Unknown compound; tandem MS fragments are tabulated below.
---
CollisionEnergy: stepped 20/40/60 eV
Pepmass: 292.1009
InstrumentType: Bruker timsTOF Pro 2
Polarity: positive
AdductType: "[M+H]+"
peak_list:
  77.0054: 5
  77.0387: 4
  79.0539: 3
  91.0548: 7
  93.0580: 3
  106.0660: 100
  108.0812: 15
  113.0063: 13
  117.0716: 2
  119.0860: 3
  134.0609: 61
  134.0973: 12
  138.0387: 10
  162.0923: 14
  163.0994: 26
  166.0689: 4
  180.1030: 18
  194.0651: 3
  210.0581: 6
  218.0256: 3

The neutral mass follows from [M+H]+ as 292.1009 - 1.0073 = 291.0936 Da.
Within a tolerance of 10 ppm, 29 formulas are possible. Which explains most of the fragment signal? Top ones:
C15H17NO3S +2.4 ppm, 97%
C11H16F2N3O2P -4.1 ppm, 99%
C10H18ClN5OS +5.4 ppm, 99%
C9H18N5O2PS +6.0 ppm, 99%
C8H14FN7O2S +7.7 ppm, 99%
Fragments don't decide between C15H17NO3S and C11H16F2N3O2P here. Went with C15H17NO3S (+2.4 ppm, RDBE 8).
How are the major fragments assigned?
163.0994 C10H13NO+, loss of C5H5O2S
162.0923 C10H12NO+, loss of C5H6O2S
134.0609 C8H8NO+, loss of C7H10O2S
108.0812 C7H10N+, loss of C8H8O3S
106.0660 C7H8N+, loss of C8H10O3S
Which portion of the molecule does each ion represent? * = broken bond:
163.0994 *C(C)C(=O)Nc1ccccc1C
162.0923 *C(C)C(=O)Nc1ccccc1C
134.0609 *C(=O)Nc1ccccc1C
108.0812 *Nc1ccccc1C
Conclusion: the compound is Cc1ccccc1NC(=O)C(C)S(=O)c1ccoc1C, formula C15H17NO3S.
